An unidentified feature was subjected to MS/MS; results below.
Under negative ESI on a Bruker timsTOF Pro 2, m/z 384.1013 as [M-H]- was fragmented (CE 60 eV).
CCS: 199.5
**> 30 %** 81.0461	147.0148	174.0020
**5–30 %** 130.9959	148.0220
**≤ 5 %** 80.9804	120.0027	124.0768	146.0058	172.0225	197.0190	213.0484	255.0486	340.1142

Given [M-H]-, one obtains M = 384.1013 + 1.0073 = 385.1086 Da.
Of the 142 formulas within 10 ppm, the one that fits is C19H19N3O4S (-2.7 ppm, RDBE 12).
Which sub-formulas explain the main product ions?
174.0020 C9H4NOS-, loss of C10H14N2O3
148.0220 C8H6NS-, loss of C11H12N2O4
147.0148 C8H5NS-, loss of C11H13N2O4
130.9959 C8H3S-, loss of C11H15N3O4
81.0461 C4H5N2-, loss of C15H13NO4S
Fragment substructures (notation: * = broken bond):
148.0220 *Nc1ccc2sc(*)cc2c1
147.0148 *Nc1ccc2sc(*)cc2c1
130.9959 *c1ccc2sc(*)cc2c1
81.0461 *c1cc(C)nn1*
Verdict: 5-[3-methyl-1-(oxan-4-yl)-1H-pyrazole-5-amido]-1-benzothiophene-2-carboxylic acid, formula C19H19N3O4S, SMILES Cc1cc(C(=O)Nc2ccc3sc(C(=O)O)cc3c2)n(C2CCOCC2)n1.
